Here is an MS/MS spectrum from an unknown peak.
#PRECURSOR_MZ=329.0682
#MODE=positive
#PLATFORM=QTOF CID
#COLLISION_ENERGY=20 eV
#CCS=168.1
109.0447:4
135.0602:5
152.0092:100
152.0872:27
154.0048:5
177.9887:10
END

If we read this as [M+H]+, the neutral should be 329.0682 - 1.0073 = 328.0609 Da.
My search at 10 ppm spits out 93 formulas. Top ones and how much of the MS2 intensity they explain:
C13H11F3N4OS +1.1 ppm, 100%
C12H13ClF4N2O2 +2.3 ppm, 100%
C12H10F2N4O5 -3.1 ppm, 100%
C10H9F5N4O3 +4.4 ppm, 100%
Fragment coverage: C13H11F3N4OS equals C12H10F2N4O5. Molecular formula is C13H11F3N4OS (+1.1 ppm, RDBE 9).
Identify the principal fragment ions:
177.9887 C4H2F2N3OS+, loss of C9H10FN
152.0872 C9H11FN+, loss of C4HF2N3OS
152.0092 C3H4F2N3S+, loss of C10H8FNO
135.0602 C9H8F+, loss of C4H4F2N4OS
109.0447 C7H6F+, loss of C6H6F2N4OS; fluorobenzyl
Substructure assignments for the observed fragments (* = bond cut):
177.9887 *C(=O)Nc1nnc(C(F)F)s1
152.0872 *NC1CC1c1ccc(F)cc1
152.0092 *Nc1nnc(C(F)F)s1
135.0602 *C1CC1c1ccc(F)cc1
Identified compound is 1-[5-(difluoromethyl)-1,3,4-thiadiazol-2-yl]-3-[(1R,2S)-2-(4-fluorophenyl)cyclopropyl]urea; C13H11F3N4OS; O=C(Nc1nnc(C(F)F)s1)NC1CC1c1ccc(F)cc1
